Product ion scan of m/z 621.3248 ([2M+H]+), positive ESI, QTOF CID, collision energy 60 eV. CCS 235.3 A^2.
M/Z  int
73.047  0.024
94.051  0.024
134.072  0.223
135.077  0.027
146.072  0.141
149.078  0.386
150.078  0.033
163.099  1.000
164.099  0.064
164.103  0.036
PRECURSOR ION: C36H39F2N8+
FRAGMENTS: 163.099 C8H11N4+, 149.078 C10H10F+, 146.072 C8H8N3+, 134.072 C7H8N3+
FORMULA: C18H19FN4
RDBE: 11
SMILES: Fc1ccc2c(c1)CCCC2NCCc1nnc2ccccn12
